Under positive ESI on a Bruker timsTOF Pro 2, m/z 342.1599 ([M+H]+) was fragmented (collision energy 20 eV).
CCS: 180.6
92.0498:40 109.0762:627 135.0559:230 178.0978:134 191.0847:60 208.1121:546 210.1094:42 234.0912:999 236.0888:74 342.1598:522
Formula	C14H23N5O3S
Smiles	CS(=O)(=O)N1CCN(CCNC(=O)NCc2ccccn2)CC1
Name	3-[2-(4-methanesulfonylpiperazin-1-yl)ethyl]-1-[(pyridin-2-yl)methyl]urea
